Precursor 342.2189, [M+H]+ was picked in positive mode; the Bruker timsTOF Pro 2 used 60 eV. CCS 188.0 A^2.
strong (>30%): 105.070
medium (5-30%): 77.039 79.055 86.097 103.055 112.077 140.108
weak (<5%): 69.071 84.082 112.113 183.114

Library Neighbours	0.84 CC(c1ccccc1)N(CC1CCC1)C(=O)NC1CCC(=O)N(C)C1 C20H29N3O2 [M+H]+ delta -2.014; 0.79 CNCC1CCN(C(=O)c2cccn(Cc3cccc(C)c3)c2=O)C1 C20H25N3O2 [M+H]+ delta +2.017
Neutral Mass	341.2103
Candidate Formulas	C19H32ClNO2 (-1.6 ppm), C20H27N3O2 (+3.8 ppm), C17H28F5N (-7.5 ppm); 27 CHNOPSFCl formulas within 10 ppm
Formula	C20H27N3O2
Fragments	112.077 C6H10NO+; 105.070 C8H9+; 86.097 C5H12N+
Diagnostic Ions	84.082 = tetrahydropyridinium (piperidine type), 77.039 = phenyl
Smiles	C#CCN(Cc1ccc(C)cc1)C(=O)NCCC(=O)N1CCCCC1
